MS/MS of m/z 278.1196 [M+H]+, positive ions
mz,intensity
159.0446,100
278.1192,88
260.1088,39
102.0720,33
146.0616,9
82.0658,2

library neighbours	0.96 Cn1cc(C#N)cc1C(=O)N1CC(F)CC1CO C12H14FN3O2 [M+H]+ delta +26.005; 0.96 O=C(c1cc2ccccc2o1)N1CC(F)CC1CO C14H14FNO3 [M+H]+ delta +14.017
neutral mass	277.1114
formula	C15H16FNO3
fragments	260.1088 C15H15FNO2+; 159.0446 C10H7O2+; 102.0720 C5H9FN+
name	[(2S,4S)-4-fluoro-1-(5-methyl-1-benzofuran-2-carbonyl)pyrrolidin-2-yl]methanol
smiles	Cc1ccc2oc(C(=O)N3CC(F)CC3CO)cc2c1
instrument	Bruker timsTOF Pro 2
collision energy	20 eV
ccs	163.8
